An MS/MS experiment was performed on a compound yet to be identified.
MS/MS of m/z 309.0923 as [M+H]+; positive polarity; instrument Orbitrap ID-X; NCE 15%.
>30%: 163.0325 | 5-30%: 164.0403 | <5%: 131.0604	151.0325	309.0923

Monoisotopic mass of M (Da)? 308.0844
Formula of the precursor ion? C15H13N6S+
Major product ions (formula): 164.0403 C8H8N2S+; 163.0325 C8H7N2S+; 131.0604 C8H7N2+
Which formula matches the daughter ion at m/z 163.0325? C8H7N2S+
What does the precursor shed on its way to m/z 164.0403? C7H5N4
MolecularFormula: C15H12N6S
Sum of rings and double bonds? 13
Predicted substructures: thioether, benzene ring, imidazole
Can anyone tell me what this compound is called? 2-{[(1-phenyl-1H-tetraazol-5-yl)sulfanyl]methyl}-1H-benzimidazole
Output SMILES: c1ccc(-n2nnnc2SCc2nc3ccccc3[nH]2)cc1
